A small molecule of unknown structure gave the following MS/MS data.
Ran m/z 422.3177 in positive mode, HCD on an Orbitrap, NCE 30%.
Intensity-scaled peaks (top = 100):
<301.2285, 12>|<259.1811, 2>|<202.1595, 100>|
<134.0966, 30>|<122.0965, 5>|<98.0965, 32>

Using [M+H]+, the arithmetic 422.3177 - 1.0073 gives 421.3104 Da for M.
My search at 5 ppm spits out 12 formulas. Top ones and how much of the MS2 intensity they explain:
C24H40FN3O2 -0.1 ppm, 100%
C25H44NO2P -1.3 ppm, 92%
C26H44ClNO -1.7 ppm, 92%
C27H39N3O +2.6 ppm, 100%
C17H37F2N9O +3.6 ppm, 27%
Parsimony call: C27H39N3O (+2.6 ppm, RDBE 10) beats C24H40FN3O2, which covers the fragments equally but needs more heteroatom kinds.
Can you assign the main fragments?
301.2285 C19H29N2O+, loss of C8H11N
202.1595 C14H20N+, loss of C13H20N2O
134.0966 C9H12N+, loss of C18H28N2O
122.0965 C8H12N+, loss of C19H28N2O
98.0965 C6H12N+, loss of C21H28N2O
Fragmentation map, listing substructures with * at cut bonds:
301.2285 *C1(CNC(=O)Nc2c(C(C)C)cccc2C(C)C)CCCC1
202.1595 *CC1(c2ccc(N(C)C)cc2)CCCC1
122.0965 *c1ccc(N(C)C)cc1
98.0965 *NCC1(*)CCCC1
Which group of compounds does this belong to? Benzenoids > Benzene and substituted derivatives > N-phenylureas
Compound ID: Nevanimibe; molecular formula C27H39N3O; SMILES CC(C)c1cccc(C(C)C)c1NC(=O)NCC1(c2ccc(N(C)C)cc2)CCCC1
